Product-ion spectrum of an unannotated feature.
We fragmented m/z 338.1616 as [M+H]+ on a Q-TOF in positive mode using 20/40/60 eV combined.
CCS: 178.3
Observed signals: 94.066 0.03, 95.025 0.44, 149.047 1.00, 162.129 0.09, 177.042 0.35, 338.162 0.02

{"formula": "C18H19N5O2", "smiles": "O=C(Cn1ncn2nccc2c1=O)N(c1ccccc1)C1CCCC1"}
